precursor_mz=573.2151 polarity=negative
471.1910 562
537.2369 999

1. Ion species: [M+Cl]-
2. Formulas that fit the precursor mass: C28H35ClN6O3 (-0.4 ppm), C23H36Cl2N10O (+1.2 ppm), C21H41Cl2N8O2P (-1.9 ppm), C26H34ClF3N6O (+4.1 ppm); 186 CHNOPSFCl formulas within 5 ppm
3. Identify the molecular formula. C28H35ClN6O3
4. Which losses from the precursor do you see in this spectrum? ClH (hydrogen chloride) to 537.2369
5. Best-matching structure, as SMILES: C1CC(N2CCOCC2)CCc2c1ccc(Nc1ncc(Cl)c(NC3C4C=CC(C4)C3C(N)=O)n1)c2OC
6. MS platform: Orbitrap ID-X
7. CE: NCE 20
